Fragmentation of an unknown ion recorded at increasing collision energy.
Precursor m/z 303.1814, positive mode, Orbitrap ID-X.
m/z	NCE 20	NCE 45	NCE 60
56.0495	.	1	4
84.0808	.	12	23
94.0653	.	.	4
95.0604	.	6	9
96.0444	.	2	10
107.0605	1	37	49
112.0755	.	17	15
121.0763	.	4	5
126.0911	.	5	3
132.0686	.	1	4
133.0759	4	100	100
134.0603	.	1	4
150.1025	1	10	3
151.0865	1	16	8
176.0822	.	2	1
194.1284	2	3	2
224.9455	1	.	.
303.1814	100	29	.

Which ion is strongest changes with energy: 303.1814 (C16H23N4O2+) at the low end, 133.0759 (C8H9N2+) at the high end.
Determine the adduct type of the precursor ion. [M+H]+
Main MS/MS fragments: 151.0865 C8H11N2O+, 150.1025 C8H12N3+, 133.0759 C8H9N2+, 112.0755 C6H10NO+, 107.0605 C6H7N2+, 96.0444 C5H6NO+, 84.0808 C5H10N+
Which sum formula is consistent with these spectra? C16H22N4O2
Proposed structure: CC(=O)N1CCC(C(=O)NC2CN(c3ccccn3)C2)CC1
Identify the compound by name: 1-acetyl-N-[1-(pyridin-2-yl)azetidin-3-yl]piperidine-4-carboxamide
